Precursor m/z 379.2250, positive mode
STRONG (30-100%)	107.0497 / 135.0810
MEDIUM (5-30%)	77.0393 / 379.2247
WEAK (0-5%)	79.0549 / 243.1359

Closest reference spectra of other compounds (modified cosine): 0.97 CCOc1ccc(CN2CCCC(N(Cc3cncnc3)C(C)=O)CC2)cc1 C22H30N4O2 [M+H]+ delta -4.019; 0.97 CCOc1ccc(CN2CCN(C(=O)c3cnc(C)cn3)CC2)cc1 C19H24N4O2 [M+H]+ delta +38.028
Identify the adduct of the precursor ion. [M+H]+
Monoisotopic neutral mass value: 378.2168
Candidate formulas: C18H27FN6O2 (-0.6 ppm), C21H26N6O (+2.4 ppm), C17H32ClFN4O2 (-5.4 ppm), C15H30F4N2O4 (+9.4 ppm), C21H31FN2OS (+9.5 ppm); 44 CHNOPSFCl formulas within 10 ppm
Elemental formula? C21H26N6O
Annotated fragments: 135.0810 C9H11O+; 107.0497 C7H7O+; 77.0393 C6H5+
What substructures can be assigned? tertiary amine; benzene ring; piperazine; imidazole; pyrimidine
Assigned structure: CCOc1ccc(CN2CCN(c3ncnc4c3ncn4C3CC3)CC2)cc1
What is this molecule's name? 9-cyclopropyl-6-{4-[(4-ethoxyphenyl)methyl]piperazin-1-yl}-9H-purine
MS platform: Bruker timsTOF Pro 2
Collision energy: stepped 20/40/60 eV
CCS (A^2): 204.1
